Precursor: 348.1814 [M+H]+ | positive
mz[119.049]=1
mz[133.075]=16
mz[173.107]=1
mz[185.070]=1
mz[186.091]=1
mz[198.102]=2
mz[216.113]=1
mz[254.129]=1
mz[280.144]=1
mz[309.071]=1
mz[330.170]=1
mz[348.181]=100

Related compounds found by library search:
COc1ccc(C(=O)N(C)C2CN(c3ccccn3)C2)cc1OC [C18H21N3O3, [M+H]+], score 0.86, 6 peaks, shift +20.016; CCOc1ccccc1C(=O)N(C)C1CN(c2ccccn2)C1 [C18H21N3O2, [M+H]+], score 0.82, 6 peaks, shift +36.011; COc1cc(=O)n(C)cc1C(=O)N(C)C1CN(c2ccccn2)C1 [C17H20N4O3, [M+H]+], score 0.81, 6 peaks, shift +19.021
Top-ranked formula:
C20H21N5O
Structure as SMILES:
CN(C(=O)c1ccc(Cn2ccnc2)cc1)C1CN(c2ccccn2)C1
Instrument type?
Orbitrap ID-X
Energy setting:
NCE 20
